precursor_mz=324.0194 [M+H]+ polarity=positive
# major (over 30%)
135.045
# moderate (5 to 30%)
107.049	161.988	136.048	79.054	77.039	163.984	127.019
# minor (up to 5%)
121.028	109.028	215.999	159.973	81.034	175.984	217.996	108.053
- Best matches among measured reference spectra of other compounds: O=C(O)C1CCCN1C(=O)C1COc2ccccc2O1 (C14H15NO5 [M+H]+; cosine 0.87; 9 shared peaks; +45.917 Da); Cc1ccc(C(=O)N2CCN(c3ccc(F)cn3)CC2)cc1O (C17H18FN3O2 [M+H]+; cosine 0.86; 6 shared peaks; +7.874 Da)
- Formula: C15H11Cl2NO3
- Degree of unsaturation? 10
- Give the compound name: N-(2,3-dichlorophenyl)-2,3-dihydro-1,4-benzodioxine-2-carboxamide
- Assigned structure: O1c2ccccc2OCC1C(=O)Nc1cccc(Cl)c1Cl
- Instrument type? Bruker timsTOF Pro 2
- Which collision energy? 40 eV
- Collision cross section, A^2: 166.4
